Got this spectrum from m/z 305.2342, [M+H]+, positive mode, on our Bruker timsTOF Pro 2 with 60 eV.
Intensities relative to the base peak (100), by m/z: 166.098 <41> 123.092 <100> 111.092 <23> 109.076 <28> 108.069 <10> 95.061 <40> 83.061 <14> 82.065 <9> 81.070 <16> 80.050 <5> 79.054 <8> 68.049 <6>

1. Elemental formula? C17H28N4O
2. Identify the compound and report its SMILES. CCc1nn(C)cc1CNC(=O)N1CC(C)C2CCCCC21
